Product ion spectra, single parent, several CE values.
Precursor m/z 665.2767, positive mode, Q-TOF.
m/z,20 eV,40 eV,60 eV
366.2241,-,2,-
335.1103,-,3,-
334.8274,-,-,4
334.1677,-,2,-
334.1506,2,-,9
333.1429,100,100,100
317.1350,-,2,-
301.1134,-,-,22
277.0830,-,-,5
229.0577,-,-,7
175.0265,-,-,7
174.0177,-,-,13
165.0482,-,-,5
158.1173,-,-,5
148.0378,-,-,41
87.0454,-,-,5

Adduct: [2M+H]+
Formula: C15H19F3N2O3
Smiles: COCC1CN(C(=O)c2ccncc2C(F)(F)F)CC(C)(C)O1
